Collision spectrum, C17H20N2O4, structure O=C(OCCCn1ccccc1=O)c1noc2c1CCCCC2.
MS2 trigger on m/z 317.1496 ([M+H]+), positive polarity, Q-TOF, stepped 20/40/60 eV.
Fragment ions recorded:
LARGE, >30% at m/z 136.076 [C8H10NO+].
MEDIUM, 5-30% at m/z 78.034 [C5H4N+]	80.049 [C5H6N+]	108.045 [C6H6NO+]	317.150 [C17H21N2O4+].
SMALL, <5% at m/z 96.045 [C5H6NO+].
CCS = 171.7
